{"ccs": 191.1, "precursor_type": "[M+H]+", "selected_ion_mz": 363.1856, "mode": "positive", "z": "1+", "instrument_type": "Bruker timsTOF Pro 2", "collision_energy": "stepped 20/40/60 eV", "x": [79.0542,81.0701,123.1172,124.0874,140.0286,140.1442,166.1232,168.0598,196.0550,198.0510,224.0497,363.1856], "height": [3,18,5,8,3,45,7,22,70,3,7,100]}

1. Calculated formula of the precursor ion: C18H27N4O2S+
2. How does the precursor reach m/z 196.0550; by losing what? C10H17NO
3. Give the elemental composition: C18H26N4O2S
4. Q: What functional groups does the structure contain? amide; urea; piperidine; thiazole
5. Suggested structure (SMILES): O=C1NCCCN1c1nc(CC(=O)N2CCCC3CCCCC32)cs1
